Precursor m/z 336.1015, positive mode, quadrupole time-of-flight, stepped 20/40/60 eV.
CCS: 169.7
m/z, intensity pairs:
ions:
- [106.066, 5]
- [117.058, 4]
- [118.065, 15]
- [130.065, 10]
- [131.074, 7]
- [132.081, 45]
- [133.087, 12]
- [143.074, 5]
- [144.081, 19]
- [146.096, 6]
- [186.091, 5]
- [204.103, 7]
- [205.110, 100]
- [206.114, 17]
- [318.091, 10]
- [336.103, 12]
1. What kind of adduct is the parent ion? [M+H]+
2. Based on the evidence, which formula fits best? C15H17N3O4S
3. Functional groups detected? carboxylic acid, aniline nitrogen, sulfonamide, benzene ring, imidazole
4. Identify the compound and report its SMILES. O=C(O)CCC1Cc2ccccc2N(S(=O)(=O)c2c[nH]cn2)C1
5. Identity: 3-[1-(1H-imidazole-4-sulfonyl)-1,2,3,4-tetrahydroquinolin-3-yl]propanoic acid
